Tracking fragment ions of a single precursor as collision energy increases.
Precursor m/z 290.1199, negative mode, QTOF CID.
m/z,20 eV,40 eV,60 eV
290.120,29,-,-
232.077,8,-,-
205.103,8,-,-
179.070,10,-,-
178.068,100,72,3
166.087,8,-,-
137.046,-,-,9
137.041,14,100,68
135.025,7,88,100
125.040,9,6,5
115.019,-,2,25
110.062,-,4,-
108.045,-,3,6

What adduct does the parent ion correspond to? [M-H]-
From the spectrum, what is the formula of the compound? C16H18FNO3
Deduced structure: CC(NC(=O)C1CC(C)(O)C1)c1cc2cc(F)ccc2o1
